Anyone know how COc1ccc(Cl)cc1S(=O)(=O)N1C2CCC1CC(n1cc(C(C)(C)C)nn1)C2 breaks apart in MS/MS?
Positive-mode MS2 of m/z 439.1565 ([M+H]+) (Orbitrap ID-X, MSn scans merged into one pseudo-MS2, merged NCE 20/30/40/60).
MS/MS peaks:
large (over 30%): m/z 93.069 [C7H9+], 113.015 [C6H6Cl+], 314.061 [C14H17ClNO3S+], 439.156 [C20H28ClN4O3S+]
medium (5 to 30%): m/z 77.038 [C6H5+], 95.049, 139.005, 222.983
